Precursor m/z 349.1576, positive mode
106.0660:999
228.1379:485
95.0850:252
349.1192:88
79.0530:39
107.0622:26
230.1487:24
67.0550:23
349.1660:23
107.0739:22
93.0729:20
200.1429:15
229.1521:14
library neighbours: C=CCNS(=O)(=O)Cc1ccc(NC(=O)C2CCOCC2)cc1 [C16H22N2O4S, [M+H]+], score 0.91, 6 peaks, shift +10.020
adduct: [M+H]+
neutral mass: 348.1508
candidate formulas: C16H26F2N2S2 (-0.6 ppm), C18H24N2O3S (-1.3 ppm), C10H26ClFN6O2S (-2.1 ppm), C21H20N2O3 (+8.4 ppm); 65 CHNOPSFCl formulas within 10 ppm
formula: C18H24N2O3S
precursor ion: C18H25N2O3S+
fragments: 228.1379 C15H18NO+; 106.0660 C7H8N+; 95.0850 C7H11+; 79.0530 C6H7+
rdbe: 8
smiles: C=CCNS(=O)(=O)Cc1ccc(NC(=O)C2CC3CCC2C3)cc1
instrument: Bruker timsTOF Pro 2
collision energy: 20/40/60 eV combined
ccs: 192.4
